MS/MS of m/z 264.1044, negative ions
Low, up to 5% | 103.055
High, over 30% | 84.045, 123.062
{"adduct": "[M-H]-", "candidate_formulas": "C14H16FNO3 (+1.0 ppm), C10H15N7S (+2.7 ppm), C11H17F2NO4 (-3.3 ppm), C14H19NO2S (-7.4 ppm); 16 CHNOPSFCl formulas within 10 ppm", "formula": "C14H16FNO3", "groups": "carboxylic acid; amide; benzene ring; aryl fluoride", "smiles": "Cc1cc(F)ccc1CCNC(=O)C1(C(=O)O)CC1", "instrument": "Bruker timsTOF Pro 2", "collision_energy": "40 eV", "ccs": "166.2"}
